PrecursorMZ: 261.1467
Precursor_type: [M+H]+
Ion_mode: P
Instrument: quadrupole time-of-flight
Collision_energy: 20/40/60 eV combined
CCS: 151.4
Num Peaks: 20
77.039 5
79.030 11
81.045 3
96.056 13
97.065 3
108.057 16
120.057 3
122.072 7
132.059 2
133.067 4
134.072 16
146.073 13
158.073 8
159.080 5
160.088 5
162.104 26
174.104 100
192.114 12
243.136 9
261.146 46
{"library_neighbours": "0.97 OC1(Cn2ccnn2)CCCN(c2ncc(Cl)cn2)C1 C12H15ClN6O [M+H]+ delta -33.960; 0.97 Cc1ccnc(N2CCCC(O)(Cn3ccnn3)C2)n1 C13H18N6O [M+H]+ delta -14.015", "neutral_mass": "260.1386", "candidate_formulas": "C9H17FN6O2 (-1.1 ppm), C12H16N6O (+3.3 ppm), C11H21ClN4O (-3.7 ppm), C11H20N2O5 (+8.5 ppm), C9H20N6OS (-9.6 ppm); 14 CHNOPSFCl formulas within 10 ppm", "formula": "C12H16N6O", "precursor_ion": "C12H17N6O+", "smiles": "OC1(Cn2ccnn2)CCCN(c2ncccn2)C1"}
